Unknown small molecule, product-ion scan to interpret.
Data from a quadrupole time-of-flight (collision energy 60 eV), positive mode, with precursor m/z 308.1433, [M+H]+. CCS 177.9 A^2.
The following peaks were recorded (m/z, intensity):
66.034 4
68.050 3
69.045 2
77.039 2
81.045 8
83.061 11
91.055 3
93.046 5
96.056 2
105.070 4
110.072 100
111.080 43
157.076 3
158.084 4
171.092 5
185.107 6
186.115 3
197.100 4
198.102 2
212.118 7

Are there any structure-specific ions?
91.055 = benzyl/tropylium; 77.039 = phenyl
Based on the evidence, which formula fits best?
C15H21N3O2S
Any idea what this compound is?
N-(1,5-dimethyl-1H-pyrazol-3-yl)-3,4-diethylbenzene-1-sulfonamide
Report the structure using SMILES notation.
CCc1ccc(S(=O)(=O)Nc2cc(C)n(C)n2)cc1CC
